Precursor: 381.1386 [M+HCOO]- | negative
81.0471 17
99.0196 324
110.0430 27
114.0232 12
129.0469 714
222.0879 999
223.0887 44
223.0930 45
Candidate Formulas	C13H19F3N4O3 (-1.6 ppm), C8H22F2N6O4S (+3.8 ppm), C19H25FS2 (+6.6 ppm); 56 CHNOPSFCl formulas within 10 ppm
Formula	C13H19F3N4O3
Precursor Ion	C14H20F3N4O5-
Smiles	Cc1noc(C)c1C(C)NC(=O)NCC(=O)N(C)CC(F)(F)F
Name	2-({[1-(3,5-dimethyl-1,2-oxazol-4-yl)ethyl]carbamoyl}amino)-N-methyl-N-(2,2,2-trifluoroethyl)acetamide
Instrument	Bruker timsTOF Pro 2
Collision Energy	40 eV
Ccs	181.0
